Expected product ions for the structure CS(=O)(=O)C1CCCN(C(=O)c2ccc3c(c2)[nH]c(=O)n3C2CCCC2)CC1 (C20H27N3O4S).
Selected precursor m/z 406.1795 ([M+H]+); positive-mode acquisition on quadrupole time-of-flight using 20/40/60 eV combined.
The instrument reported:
strong (>30%): 161.036 [C8H5N2O2+] 229.098 [C13H13N2O2+]
medium (5-30%): 133.041 [C7H5N2O+] 406.180 [C20H28N3O4S+]
weak (<5%): 105.045 [C6H5N2+]
